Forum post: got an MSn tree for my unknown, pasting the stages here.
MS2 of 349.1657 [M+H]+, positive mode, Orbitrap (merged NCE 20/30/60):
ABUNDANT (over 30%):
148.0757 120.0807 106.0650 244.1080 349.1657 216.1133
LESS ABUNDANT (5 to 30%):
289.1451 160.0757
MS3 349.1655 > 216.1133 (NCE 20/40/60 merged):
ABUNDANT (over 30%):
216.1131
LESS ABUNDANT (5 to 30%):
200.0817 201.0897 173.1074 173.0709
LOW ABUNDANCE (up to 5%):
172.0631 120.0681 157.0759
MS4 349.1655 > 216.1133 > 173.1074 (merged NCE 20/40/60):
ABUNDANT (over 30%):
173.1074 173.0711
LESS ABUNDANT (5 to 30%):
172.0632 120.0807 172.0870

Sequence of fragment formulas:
C20H21N4O2+ -(C8H7NO)-> C12H14N3O+ -(CHNO)-> C11H13N2+
{"formula": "C20H20N4O2", "smiles": "CN(C)c1cccc(-c2nc(C3CC(=O)N(c4ccccc4)C3)no2)c1"}
